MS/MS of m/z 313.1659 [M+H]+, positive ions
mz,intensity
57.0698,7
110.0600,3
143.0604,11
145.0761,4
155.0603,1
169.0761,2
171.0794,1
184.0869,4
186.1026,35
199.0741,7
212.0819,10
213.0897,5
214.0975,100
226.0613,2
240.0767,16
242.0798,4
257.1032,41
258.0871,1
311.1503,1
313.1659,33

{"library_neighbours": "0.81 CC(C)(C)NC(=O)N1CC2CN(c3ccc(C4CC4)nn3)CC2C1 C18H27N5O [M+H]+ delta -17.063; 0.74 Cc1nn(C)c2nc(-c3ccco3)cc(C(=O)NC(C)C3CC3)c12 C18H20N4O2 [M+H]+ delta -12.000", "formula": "C17H20N4O2", "diagnostic_ions": "57.0698 = butyl cation", "rdbe": "10", "groups": "amide; pyridine; pyrimidine", "smiles": "CCC(C)NC(=O)c1cc2c(=O)n3cccc(C)c3nc2n1C", "instrument": "Orbitrap ID-X", "collision_energy": "45% (normalized)"}
